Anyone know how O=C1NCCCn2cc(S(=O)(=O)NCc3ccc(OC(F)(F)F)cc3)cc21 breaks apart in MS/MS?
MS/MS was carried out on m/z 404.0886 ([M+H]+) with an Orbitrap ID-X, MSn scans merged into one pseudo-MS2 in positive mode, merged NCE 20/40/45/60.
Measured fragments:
```text
404.088	1000
318.091	174
213.033	131
175.036	688
151.086	215
109.045	259
96.044	123
83.029	86
81.057	118
80.049	102
68.995	518
56.049	216
```
